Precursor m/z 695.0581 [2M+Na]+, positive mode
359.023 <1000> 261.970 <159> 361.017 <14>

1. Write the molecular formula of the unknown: C15H13ClN2O3S
2. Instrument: Bruker timsTOF Pro 2
3. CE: 20/40/60 eV combined
4. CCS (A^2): 263.8
